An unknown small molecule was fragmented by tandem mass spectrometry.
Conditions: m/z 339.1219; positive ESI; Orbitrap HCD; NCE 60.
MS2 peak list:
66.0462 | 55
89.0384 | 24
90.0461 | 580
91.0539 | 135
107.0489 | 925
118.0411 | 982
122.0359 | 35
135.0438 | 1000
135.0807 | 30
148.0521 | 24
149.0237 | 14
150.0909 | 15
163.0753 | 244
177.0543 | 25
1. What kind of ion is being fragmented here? [M+H]+
2. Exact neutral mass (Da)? 338.1154
3. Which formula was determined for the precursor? C20H19O5+
4. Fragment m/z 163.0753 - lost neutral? C10H8O3
5. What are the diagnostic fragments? 91.0539 = benzyl/tropylium
6. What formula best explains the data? C20H18O5
7. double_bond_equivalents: 12
8. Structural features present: ester; benzene ring
9. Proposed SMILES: CCOC(=O)c1ccc(COc2ccc3c(C)cc(=O)oc3c2)cc1
